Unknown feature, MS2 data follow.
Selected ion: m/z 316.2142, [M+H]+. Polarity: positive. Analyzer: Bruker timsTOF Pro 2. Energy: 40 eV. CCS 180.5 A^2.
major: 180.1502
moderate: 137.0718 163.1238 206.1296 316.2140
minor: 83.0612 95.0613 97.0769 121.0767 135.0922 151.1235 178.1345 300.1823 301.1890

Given [M+H]+, one obtains M = 316.2142 - 1.0073 = 315.2069 Da.
Neutral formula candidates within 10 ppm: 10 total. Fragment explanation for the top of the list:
C14H26FN5O2 -0.4 ppm, 91%
C9H27ClFN9 +2.3 ppm, 94%
C17H25N5O +3.2 ppm, 99%
best_formula=C17H25N5O ppm_error=+3.2 rdbe=8
Can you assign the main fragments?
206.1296 C11H16N3O+, loss of C6H10N2
180.1502 C10H18N3+, loss of C7H8N2O
163.1238 C10H15N2+, loss of C7H11N3O
137.0718 C7H9N2O+, loss of C10H17N3
The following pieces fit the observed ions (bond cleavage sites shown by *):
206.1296 *C(=O)N1CCCC(Cc2nccn2C)C1
180.1502 *N1CCCC(Cc2nccn2C)C1
163.1238 *CCCC(C*)Cc1nccn1C
137.0718 *C(=O)c1cc(C(C)C)[nH]n1
Verdict: CC(C)c1cc(C(=O)N2CCCC(Cc3nccn3C)C2)n[nH]1 (formula C17H25N5O).
